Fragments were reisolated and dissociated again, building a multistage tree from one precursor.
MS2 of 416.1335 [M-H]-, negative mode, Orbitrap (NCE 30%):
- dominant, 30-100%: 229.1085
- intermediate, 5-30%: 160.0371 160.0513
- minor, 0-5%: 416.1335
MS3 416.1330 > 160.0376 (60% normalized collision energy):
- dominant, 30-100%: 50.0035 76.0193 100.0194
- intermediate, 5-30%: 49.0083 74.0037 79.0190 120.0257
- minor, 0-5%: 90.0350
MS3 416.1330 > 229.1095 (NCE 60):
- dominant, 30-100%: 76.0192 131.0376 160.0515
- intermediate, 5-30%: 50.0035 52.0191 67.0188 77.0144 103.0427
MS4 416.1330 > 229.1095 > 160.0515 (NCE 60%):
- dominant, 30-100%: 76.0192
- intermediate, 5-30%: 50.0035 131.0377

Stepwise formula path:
C20H17F3N5O2- -(C13H12N4O2)-> C7H5F3N-
C20H17F3N5O2- -(C8H4F3NO)-> C12H13N4O- -(C4H7N)-> C8H6N3O-
1. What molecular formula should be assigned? C20H18F3N5O2
2. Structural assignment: O=C(Nc1ccc(C(F)(F)F)cc1)N1CCN(c2ccc(-c3ccco3)nn2)CC1
